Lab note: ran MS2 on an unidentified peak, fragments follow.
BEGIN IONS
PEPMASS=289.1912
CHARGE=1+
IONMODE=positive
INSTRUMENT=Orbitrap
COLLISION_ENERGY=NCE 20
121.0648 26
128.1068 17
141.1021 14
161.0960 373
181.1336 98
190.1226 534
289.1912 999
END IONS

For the [M+H]+ case the neutral comes to 289.1912 - 1.0073 = 288.1839 Da.
Q: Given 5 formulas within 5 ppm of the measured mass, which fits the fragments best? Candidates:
C17H24N2O2 +0.5 ppm, 100%
C7H22F2N8O2 +1.9 ppm, 12%
C14H25FN2O3 -3.5 ppm, 12%
Preferred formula C17H24N2O2 -- +0.5 ppm, RDBE 7, strongest fragment support.
Product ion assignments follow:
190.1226 C12H16NO+, loss of C5H9NO
181.1336 C10H17N2O+, loss of C7H8O
161.0960 C11H13O+, loss of C6H12N2O
Cleaved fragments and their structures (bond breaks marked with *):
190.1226 *CN1CCCC1c1ccccc1OC
181.1336 *C1CCCN1CC(=O)NCC1CC1
161.0960 *CCCC(*)c1ccccc1OC
Hence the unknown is COc1ccccc1C1CCCN1CC(=O)NCC1CC1, corresponding to C17H24N2O2.
Note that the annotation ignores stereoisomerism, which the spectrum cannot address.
